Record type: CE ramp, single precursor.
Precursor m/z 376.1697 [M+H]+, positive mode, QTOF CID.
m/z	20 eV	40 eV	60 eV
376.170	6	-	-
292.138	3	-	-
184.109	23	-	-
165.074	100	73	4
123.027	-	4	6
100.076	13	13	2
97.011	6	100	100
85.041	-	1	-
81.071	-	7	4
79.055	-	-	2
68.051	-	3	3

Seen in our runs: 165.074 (C10H13S+) tops the low-energy scan, 97.011 (C5H5S+) tops the high-energy scan.
{"formula": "C19H25N3O3S", "smiles": "COC1CC(c2nnc(C)o2)N(C(=O)C2(c3cccs3)CCCCC2)C1"}
